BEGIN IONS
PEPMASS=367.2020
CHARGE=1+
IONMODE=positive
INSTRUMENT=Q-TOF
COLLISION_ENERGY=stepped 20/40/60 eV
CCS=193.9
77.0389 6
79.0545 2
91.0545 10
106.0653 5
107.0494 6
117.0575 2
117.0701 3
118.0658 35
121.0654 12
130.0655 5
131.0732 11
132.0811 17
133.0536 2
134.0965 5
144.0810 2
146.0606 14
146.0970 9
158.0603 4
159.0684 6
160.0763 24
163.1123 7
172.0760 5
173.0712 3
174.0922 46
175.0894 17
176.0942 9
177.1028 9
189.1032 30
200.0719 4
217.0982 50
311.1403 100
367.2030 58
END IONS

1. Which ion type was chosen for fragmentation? [M+H]+
2. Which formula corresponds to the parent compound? C22H26N2O3
3. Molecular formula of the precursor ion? C22H27N2O3+
4. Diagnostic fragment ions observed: 91.0545 = benzyl/tropylium
5. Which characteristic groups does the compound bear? amide; benzene ring
6. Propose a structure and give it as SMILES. CCC(C)c1ccccc1OCC(=O)N1CCCc2c(C(N)=O)cccc21
